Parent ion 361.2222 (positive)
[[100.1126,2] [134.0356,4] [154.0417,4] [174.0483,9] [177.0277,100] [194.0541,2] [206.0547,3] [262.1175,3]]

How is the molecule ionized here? [M+H]+. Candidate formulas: C17H27F3N4O (+3.4 ppm), C10H30FN8O3P (-3.7 ppm), C20H26F2N4 (+6.6 ppm), C18H33ClN2O3 (-8.5 ppm), C17H33ClN4S (+9.7 ppm); 31 CHNOPSFCl formulas within 10 ppm. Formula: C17H27F3N4O. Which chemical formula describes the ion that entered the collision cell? C17H28F3N4O+. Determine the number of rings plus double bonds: 5. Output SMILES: CC(C)C(CNC(=O)c1cn(C)nc1C(F)(F)F)N1CCCCCC1. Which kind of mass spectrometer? Bruker timsTOF Pro 2. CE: 40 eV. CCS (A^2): 182.6.
